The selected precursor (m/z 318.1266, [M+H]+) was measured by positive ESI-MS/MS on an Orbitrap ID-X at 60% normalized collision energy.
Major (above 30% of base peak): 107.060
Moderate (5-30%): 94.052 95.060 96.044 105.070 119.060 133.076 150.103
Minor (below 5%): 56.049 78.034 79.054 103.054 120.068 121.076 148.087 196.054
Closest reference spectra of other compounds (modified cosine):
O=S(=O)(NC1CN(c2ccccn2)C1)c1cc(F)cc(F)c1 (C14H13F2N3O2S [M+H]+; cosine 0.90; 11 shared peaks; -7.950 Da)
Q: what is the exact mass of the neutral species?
317.1198
Formula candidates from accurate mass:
C13H23ClF3NS (+0.4 ppm), C16H19N3O2S (-1.5 ppm), C10H22Cl2FN5O (+2.5 ppm), C24H15N (-3.6 ppm), C8H18ClF2N7O2 (+4.6 ppm); 24 CHNOPSFCl formulas within 5 ppm
What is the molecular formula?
C16H19N3O2S
SMILES:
c1cccc(CCS(=O)(=O)NC2CN(c3ccccn3)C2)c1
